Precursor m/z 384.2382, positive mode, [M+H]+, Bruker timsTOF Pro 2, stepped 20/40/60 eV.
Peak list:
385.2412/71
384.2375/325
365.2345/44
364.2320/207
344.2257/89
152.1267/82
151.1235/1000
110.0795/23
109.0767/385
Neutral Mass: 383.2297
Fragments: 364.2320 C19H28F2N5+; 344.2257 C19H27FN5+; 151.1235 C9H15N2+; 109.0767 C6H9N2+
Formula: C19H28F3N5
Rdbe: 7
Groups: tertiary amine, imidazole, pyrazole, trifluoromethyl
Smiles: CCCn1nc(C)c(CN(C)CC2CCc3nc(C(F)(F)F)cn3C2)c1C
